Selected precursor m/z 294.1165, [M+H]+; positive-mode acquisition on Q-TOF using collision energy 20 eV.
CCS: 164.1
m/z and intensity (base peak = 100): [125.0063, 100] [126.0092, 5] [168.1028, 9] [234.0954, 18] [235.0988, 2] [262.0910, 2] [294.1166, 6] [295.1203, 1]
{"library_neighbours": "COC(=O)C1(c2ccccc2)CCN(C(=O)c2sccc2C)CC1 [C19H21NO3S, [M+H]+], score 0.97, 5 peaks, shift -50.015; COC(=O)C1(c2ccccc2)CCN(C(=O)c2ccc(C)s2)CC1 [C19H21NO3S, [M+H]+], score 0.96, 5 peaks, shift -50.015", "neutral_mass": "293.1086", "candidate_formulas": "C15H19NO3S (+2.2 ppm), C12H18ClF2N3O (-4.9 ppm), C15H16FNO4 (+9.9 ppm); 25 CHNOPSFCl formulas within 10 ppm", "formula": "C15H19NO3S", "precursor_ion": "C15H20NO3S+", "groups": "ester, amide, methoxy, pyrrolidine, thiophene", "smiles": "C(=O)(OC)C1C2CCCC2CN1C(=O)c1sccc1C"}
